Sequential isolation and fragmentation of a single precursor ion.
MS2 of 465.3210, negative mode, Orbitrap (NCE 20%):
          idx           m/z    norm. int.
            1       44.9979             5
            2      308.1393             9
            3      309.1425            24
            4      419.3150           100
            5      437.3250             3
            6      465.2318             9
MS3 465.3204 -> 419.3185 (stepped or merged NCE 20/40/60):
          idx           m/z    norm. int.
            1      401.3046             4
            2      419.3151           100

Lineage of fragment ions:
C27H45O6- -(CH2O2)-> C26H43O4-
adduct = [M+HCOO]-
formula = C26H44O4
smiles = CCC1C(O)C2C3CCC(C(C)CCC(=O)O)C3(C)CCC2C2(C)CCC(O)CC12
name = Obeticholic acid
